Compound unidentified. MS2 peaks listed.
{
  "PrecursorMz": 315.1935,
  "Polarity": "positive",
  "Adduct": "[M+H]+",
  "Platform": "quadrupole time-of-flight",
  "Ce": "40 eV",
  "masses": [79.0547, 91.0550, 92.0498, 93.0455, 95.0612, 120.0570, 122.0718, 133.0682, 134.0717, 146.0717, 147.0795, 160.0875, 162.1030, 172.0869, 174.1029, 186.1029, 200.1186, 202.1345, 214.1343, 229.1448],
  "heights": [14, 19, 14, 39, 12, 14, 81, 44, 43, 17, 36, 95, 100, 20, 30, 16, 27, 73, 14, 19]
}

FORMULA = C16H22N6O
GROUPS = methoxy; aniline nitrogen; pyrrolidine
SMILES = C1C(C2CC2)C(c2nc(COC)n[nH]2)CN1c1nccnc1C
